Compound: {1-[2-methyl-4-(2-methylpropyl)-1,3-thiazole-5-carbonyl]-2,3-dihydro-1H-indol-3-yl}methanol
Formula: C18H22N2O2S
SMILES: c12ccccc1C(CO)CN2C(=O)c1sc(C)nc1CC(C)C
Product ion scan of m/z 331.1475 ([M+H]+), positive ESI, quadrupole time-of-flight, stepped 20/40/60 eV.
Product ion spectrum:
77.039 4
79.055 4
112.024 2
113.030 14
113.043 3
118.066 10
128.050 3
130.066 3
132.045 3
132.081 2
140.053 3
154.069 5
156.085 2
164.053 5
182.064 11
331.149 100
